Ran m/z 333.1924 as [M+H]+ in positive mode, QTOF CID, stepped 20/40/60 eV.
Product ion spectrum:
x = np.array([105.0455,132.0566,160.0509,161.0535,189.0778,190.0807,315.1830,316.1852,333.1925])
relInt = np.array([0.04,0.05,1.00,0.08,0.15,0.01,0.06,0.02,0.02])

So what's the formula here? C17H24N4O3. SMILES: Cc1ccn2ncc(C(=O)NCC(C)(C)C3(O)CCOCC3)c2n1.
